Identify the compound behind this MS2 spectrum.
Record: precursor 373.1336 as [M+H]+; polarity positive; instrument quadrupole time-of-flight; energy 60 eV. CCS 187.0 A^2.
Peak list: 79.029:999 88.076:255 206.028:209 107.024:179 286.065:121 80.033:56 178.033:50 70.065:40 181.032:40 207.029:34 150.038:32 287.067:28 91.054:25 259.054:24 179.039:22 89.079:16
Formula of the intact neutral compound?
C18H20N4O3S
Connectivity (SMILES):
O=C(Nc1sc2c(c1C(=O)N1CCOCC1)CCCC2)c1cnccn1
Title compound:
N-[3-(morpholine-4-carbonyl)-4,5,6,7-tetrahydro-1-benzothiophen-2-yl]pyrazine-2-carboxamide
